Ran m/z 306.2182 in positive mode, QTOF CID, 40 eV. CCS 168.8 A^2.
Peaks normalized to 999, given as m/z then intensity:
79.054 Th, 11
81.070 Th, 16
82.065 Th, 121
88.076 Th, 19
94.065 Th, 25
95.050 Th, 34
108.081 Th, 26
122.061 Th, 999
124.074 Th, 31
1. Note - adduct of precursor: [M+H]+
2. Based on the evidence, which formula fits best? C17H27N3O2
3. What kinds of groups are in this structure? amide; tertiary amine; piperidine; morpholine
4. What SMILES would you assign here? Cc1ccc(C(=O)N2CCC(C)(N3CCOCC3)CC2)n1C
